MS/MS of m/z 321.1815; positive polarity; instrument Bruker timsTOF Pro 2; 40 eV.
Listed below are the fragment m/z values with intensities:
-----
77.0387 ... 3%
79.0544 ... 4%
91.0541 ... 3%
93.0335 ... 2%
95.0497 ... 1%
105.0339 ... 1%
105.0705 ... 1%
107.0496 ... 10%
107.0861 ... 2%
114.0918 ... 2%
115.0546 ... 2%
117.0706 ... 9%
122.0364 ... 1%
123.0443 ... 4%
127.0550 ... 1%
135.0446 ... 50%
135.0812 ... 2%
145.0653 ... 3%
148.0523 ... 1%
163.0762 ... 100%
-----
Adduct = [M+H]+
Neutral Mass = 320.1736
Precursor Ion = C17H25N2O4+
Fragments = 163.0762 C10H11O2+, 135.0446 C8H7O2+, 117.0706 C9H9+, 107.0496 C7H7O+, 79.0544 C6H7+
Diagnostic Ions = 91.0541 = benzyl/tropylium, 77.0387 = phenyl
Formula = C17H24N2O4
Rdbe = 7
Groups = amide, methoxy, tertiary amine, benzene ring, pyrrolidine
Smiles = COCC1(C(N)=O)CCCN1Cc1cccc2c1OCCCO2
Name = 1-[(3,4-dihydro-2H-1,5-benzodioxepin-6-yl)methyl]-2-(methoxymethyl)pyrrolidine-2-carboxamide
